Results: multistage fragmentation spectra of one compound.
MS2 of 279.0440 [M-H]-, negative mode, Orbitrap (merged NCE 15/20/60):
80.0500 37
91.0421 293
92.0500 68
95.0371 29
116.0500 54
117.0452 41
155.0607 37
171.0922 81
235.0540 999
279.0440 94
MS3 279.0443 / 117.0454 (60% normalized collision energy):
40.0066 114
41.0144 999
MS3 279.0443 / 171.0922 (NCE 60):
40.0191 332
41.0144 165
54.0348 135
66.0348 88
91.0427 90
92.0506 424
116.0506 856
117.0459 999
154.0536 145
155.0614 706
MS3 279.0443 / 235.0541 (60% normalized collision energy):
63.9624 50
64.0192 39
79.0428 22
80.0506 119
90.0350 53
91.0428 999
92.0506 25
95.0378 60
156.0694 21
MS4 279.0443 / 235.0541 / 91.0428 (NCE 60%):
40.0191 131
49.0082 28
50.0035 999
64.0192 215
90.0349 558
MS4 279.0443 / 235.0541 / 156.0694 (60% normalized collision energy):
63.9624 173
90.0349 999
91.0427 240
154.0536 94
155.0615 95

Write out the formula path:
C12H11N2O4S-, minus CO2 gives C11H11N2O2S-, minus C5H6NO2S gives C6H5N-
- What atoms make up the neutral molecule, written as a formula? C12H12N2O4S
- SMILES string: c1(NS(=O)(=O)c2cc(C(=O)O)n(C)c2)ccccc1
